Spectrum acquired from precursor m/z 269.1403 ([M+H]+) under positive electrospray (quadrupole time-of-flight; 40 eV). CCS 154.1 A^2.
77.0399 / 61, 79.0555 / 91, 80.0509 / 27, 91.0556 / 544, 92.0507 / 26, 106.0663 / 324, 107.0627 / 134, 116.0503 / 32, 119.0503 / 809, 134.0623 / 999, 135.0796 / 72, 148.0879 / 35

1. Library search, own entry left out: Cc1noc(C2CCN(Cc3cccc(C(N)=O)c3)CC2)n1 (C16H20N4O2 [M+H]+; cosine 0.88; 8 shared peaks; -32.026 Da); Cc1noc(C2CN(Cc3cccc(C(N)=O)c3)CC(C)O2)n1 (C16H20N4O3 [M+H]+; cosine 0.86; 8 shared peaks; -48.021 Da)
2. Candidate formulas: C15H16N4O (+2.3 ppm), C13H21N2O2P (-3.9 ppm), C10H16F4N4 (+7.1 ppm); 17 CHNOPSFCl formulas within 10 ppm
3. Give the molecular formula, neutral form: C15H16N4O
4. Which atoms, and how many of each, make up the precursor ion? C15H17N4O+
5. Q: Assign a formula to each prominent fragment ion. 148.0879 C8H10N3+; 134.0623 C8H8NO+; 119.0503 C8H7O+; 107.0627 C6H7N2+; 106.0663 C7H8N+; 91.0556 C7H7+; 79.0555 C6H7+; 77.0399 C6H5+
6. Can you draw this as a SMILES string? NC(=O)c1cccc(CN2CCc3cncnc3C2)c1
